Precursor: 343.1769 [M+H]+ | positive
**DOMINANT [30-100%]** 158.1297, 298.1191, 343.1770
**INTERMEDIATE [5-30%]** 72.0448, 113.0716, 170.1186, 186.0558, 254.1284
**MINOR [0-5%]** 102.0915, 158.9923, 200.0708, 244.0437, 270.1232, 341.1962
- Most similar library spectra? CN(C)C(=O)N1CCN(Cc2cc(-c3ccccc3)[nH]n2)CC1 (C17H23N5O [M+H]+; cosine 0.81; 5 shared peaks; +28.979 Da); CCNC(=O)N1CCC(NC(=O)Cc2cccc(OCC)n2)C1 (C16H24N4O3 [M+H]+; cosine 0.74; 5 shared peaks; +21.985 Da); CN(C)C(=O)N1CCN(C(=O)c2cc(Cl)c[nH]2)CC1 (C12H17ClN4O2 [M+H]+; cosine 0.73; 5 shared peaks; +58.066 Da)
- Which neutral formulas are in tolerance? C18H22N4O3 (+1.3 ppm), C13H23ClN8O (+3.8 ppm), C9H27N8O2PS (-5.6 ppm), C11H19FN10O2 (+5.8 ppm), C16H32Cl2O3 (-9.4 ppm); 49 CHNOPSFCl formulas within 10 ppm
- Which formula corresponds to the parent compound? C18H22N4O3
- What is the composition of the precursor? C18H23N4O3+
- Annotation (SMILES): CN(C)C(=O)N1CCN(C(=O)Cc2cc(-c3ccccc3)on2)CC1
- What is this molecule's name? N,N-dimethyl-4-[2-(5-phenyl-1,2-oxazol-3-yl)acetyl]piperazine-1-carboxamide
- Instrument: Bruker timsTOF Pro 2
- Collision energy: 20 eV
- CCS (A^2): 179.5
